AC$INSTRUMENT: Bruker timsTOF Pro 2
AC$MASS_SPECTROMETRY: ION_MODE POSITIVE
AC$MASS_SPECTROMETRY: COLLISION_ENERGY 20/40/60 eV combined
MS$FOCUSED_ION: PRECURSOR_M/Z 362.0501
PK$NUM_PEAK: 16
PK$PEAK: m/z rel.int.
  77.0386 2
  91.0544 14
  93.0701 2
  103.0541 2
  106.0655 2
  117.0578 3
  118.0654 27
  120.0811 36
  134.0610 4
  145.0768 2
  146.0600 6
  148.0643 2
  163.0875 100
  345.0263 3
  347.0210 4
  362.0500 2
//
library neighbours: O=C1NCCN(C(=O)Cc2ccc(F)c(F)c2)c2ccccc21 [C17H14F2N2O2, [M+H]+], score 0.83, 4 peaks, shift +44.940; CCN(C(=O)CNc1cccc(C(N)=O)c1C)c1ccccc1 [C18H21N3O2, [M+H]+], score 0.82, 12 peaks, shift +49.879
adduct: [M+H]+
formula: C16H16BrN3O2
groups: amide; aniline nitrogen; benzene ring; aryl bromide
smiles: c1cc(Br)ccc1NC(=O)CNc1cccc(C(N)=O)c1C
name: 3-({[(4-bromophenyl)carbamoyl]methyl}amino)-2-methylbenzamide
